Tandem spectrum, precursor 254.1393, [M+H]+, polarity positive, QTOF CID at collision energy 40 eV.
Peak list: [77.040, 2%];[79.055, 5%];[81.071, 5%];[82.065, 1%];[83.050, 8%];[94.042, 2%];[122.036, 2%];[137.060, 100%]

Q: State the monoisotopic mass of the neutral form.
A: 253.1314
Q: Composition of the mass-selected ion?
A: C13H20NO4+
Q: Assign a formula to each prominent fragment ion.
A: 137.060 C8H9O2+; 83.050 C5H7O+; 81.071 C6H9+; 79.055 C6H7+
Q: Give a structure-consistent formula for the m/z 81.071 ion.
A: C6H9+
Q: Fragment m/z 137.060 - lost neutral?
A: C5H11NO2
Q: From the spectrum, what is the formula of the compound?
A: C13H19NO4
Q: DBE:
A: 5
Q: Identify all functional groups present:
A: amide, alcohol, furan
Q: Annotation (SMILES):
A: CCc1oc(C(=O)NCC2(O)CCOC2)cc1C
